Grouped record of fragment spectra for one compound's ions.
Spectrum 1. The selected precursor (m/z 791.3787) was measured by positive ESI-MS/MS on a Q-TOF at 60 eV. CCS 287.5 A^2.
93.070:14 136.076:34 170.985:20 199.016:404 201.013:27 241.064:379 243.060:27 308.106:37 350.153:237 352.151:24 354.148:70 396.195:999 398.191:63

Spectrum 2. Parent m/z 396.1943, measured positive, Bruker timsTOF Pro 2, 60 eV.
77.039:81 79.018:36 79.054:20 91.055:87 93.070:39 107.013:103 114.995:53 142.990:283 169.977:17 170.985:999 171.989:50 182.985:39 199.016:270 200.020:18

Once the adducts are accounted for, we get 395.1857 from 791.3787 as [2M+H]+, 395.1870 from 396.1943 as [M+H]+.
Q: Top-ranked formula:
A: C21H30ClNO4
Q: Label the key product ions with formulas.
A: from the [M+H]+ precursor, 199.016 C9H8ClO3+; 93.070 C7H9+; 91.055 C7H7+; 79.018 C5H3O+; 77.039 C6H5+
Q: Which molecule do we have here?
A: 6-(3-chloro-5-ethoxy-4-propoxybenzoyl)-2-ethoxy-6-azaspiro[3.4]octane
Q: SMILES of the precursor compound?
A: CCCOc1c(Cl)cc(C(=O)N2CCC3(CC(OCC)C3)C2)cc1OCC
